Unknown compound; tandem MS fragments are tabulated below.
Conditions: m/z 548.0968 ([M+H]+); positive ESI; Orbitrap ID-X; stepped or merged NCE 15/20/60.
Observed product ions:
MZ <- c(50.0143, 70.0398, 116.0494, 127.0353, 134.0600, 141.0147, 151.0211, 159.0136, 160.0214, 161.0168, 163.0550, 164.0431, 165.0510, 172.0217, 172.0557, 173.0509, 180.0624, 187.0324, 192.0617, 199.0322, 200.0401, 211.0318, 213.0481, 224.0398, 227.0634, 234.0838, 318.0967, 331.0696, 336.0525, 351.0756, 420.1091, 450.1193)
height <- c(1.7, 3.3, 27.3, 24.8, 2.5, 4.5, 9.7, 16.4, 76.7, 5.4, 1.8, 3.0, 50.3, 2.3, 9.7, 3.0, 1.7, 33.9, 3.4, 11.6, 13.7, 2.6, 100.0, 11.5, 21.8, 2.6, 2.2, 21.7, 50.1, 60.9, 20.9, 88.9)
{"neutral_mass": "547.0891", "precursor_ion": "C23H21F2N5O5PS+", "fragments": "450.1193 C23H18F2N5OS+, 213.0481 C12H9N2S+, 160.0214 C9H6NS+", "neutral_losses": "H3O4P (phosphoric acid) to 450.1193", "formula": "C23H20F2N5O5PS", "rdbe": "16", "class": "Benzenoids > Benzene and substituted derivatives > Phenylpropanes", "groups": "nitrile; phosphate; benzene ring; thiazole; aryl fluoride", "name": "Fosravuconazole", "smiles": "CC(c1nc(-c2ccc(C#N)cc2)cs1)C(Cn1cncn1)(OCOP(=O)(O)O)c1ccc(F)cc1F"}
